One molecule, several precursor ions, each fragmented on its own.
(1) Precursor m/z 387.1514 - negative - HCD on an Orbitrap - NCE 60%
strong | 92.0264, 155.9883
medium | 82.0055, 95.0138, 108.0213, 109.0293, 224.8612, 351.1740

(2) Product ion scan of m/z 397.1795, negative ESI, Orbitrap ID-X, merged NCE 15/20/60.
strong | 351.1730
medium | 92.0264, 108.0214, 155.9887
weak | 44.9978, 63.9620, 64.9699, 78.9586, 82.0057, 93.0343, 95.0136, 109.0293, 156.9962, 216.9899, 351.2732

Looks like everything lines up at 352.1820 from 387.1514 as [M+Cl]-; 352.1813 from 397.1795 as [M+HCOO]- neutral.
Formula	C18H28N2O3S
Fragments	from the [M+HCOO]- precursor, 351.1730 C18H27N2O3S-, 155.9887 C6H4O3S-, 92.0264 C6H4O-
Class	Benzenoids > Benzene and substituted derivatives > Benzenesulfonamides
Smiles	CC1CCN(CCC2CCCN2S(=O)(=O)c2cccc(O)c2)CC1
